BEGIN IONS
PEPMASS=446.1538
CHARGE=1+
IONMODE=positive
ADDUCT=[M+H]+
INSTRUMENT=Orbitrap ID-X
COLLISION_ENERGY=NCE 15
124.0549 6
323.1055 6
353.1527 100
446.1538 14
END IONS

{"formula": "C22H24FN3O4S", "fragments": "323.1055 C15H19N2O4S+", "smiles": "c1c(NC(=O)C2CC(=O)N(c3ccc(F)cc3)C2)ccc2c1CCCN2S(=O)(=O)CC"}
